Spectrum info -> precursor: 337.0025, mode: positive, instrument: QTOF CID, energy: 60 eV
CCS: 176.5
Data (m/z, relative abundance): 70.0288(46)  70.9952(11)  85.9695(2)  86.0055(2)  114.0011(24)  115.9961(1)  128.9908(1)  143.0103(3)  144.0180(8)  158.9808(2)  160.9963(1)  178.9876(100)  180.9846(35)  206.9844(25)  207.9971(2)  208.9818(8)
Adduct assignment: [M+H]+. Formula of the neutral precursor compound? C12H8ClF3N2O2S. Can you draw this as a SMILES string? O=C(NCc1csc(=O)[nH]1)c1cc(Cl)cc(C(F)(F)F)c1. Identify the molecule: 3-chloro-N-[(2-oxo-2,3-dihydro-1,3-thiazol-4-yl)methyl]-5-(trifluoromethyl)benzamide.
